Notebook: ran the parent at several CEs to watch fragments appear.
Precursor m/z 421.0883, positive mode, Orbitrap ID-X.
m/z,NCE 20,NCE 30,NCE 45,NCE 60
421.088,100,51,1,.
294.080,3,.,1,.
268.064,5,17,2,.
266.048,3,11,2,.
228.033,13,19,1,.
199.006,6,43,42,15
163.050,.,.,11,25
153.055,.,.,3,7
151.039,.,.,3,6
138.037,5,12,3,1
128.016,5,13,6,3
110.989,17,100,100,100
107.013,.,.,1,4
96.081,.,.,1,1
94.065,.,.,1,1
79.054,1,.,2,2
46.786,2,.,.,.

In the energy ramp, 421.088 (C19H21N2O5S2+) starts as the base peak and 110.989 (C5H3OS+) ends as it.
Adduct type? [M+H]+
Which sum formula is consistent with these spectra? C19H20N2O5S2
Canonical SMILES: O=C(NC1CC2CC1CN2S(=O)(=O)c1ccc2c(c1)OCCO2)c1cccs1
